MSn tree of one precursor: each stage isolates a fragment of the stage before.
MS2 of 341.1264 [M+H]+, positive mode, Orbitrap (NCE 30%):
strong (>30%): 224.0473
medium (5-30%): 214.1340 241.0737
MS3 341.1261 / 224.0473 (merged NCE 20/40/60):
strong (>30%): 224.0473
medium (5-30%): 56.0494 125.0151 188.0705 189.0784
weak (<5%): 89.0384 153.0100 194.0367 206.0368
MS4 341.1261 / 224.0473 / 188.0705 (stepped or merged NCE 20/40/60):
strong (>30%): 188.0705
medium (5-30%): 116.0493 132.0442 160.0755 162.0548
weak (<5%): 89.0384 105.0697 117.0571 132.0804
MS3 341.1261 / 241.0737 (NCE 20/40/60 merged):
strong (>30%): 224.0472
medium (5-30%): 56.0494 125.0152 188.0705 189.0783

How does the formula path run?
C16H22ClN2O4+, minus C5H11NO2 gives C11H11ClNO2+, minus ClH gives C11H10NO2+
C16H22ClN2O4+, minus C5H8O2 gives C11H14ClN2O2+
1. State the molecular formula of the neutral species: C16H21ClN2O4
2. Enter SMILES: CC(C)(C)OC(=O)NCCN1Cc2cc(Cl)ccc2OCC1=O
